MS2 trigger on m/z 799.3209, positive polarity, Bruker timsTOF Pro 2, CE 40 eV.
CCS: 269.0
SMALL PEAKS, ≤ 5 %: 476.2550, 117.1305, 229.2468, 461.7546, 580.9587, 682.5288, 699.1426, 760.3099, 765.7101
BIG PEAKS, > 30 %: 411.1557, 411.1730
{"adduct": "[2M+Na]+", "formula": "C20H25ClN4O2", "fragments": "411.1557 C20H25ClN4NaO2+"}
